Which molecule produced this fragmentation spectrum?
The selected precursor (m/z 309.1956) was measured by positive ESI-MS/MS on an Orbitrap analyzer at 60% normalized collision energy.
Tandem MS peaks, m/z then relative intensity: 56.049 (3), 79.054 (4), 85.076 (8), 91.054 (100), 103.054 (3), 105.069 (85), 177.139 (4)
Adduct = [M+H]+
Formula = C20H24N2O
Smiles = CC(C(=O)N1CCN(Cc2ccccc2)CC1)c1ccccc1
